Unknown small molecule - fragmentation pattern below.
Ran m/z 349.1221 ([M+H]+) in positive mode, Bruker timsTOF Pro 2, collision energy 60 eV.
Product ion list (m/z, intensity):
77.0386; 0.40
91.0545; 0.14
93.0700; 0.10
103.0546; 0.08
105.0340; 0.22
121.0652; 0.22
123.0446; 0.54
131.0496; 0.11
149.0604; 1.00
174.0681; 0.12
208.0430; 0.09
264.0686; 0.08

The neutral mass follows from [M+H]+ as 349.1221 - 1.0073 = 348.1148 Da.
Accurate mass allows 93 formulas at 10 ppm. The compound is C17H20N2O4S (+1.3 ppm, 9 rings plus double bonds).
Sub-formulas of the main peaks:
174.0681 C11H10O2+, loss of C6H11N2O2S
149.0604 C9H9O2+, loss of C8H12N2O2S
123.0446 C7H7O2+, loss of C10H14N2O2S
121.0652 C8H9O+, loss of C9H12N2O3S
105.0340 C7H5O+, loss of C10H16N2O3S
91.0545 C7H7+, loss of C10H14N2O4S; benzyl/tropylium
77.0386 C6H5+, loss of C11H16N2O4S; phenyl
Cleavage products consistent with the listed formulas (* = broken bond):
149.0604 *Cc1ccc2c(c1)OCCO2
Hence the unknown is Cc1csc(=O)n1CCC(=O)N(C)Cc1ccc2c(c1)OCCO2, corresponding to C17H20N2O4S.
